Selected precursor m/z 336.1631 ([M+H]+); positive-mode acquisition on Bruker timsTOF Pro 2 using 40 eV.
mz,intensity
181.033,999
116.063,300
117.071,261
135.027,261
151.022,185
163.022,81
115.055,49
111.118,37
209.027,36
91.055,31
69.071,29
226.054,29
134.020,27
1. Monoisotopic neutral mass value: 335.1555
2. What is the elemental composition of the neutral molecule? C18H25NO3S
3. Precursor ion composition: C18H26NO3S+
4. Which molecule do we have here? N-(2,6-dimethylcyclohexyl)-1,1-dioxo-3,4-dihydro-2H-1lambda6-benzothiopyran-4-carboxamide
5. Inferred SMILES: CC1CCCC(C)C1NC(=O)C1CCS(=O)(=O)c2ccccc21
